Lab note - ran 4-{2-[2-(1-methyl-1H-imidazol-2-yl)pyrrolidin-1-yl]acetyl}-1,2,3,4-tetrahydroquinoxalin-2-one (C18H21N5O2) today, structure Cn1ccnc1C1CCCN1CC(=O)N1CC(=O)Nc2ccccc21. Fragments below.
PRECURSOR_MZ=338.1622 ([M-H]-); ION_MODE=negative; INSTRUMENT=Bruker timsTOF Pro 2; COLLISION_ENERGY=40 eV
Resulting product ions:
**above 30% of base peak** 117.045 [C7H5N2-], 145.040 [C8H5N2O-], 147.056 [C8H7N2O-]
**5-30%** 129.045 [C8H5N2-], 132.032, 133.039 [C7H5N2O-], 146.048, 256.109 [C14H14N3O2-], 310.167 [C17H20N5O-], 338.164 [C18H20N5O2-]
**below 5%** 119.062 [C7H7N2-], 131.062 [C8H7N2-], 159.056 [C9H7N2O-], 208.109
CCS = 177.6
